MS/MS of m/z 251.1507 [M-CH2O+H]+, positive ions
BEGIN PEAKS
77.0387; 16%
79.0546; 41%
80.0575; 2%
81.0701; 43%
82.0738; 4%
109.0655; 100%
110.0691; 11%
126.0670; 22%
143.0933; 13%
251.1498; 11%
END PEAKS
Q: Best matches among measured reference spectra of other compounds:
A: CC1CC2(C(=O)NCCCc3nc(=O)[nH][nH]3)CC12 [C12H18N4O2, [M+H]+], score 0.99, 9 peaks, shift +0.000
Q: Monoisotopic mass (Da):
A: 280.1535
Q: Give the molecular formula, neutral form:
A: C13H20N4O3
Q: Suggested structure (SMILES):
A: O=C(O)CCC1CCCN(C(=O)CCn2cncn2)C1
Q: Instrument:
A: Bruker timsTOF Pro 2
Q: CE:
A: stepped 20/40/60 eV
Q: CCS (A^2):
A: 162.8
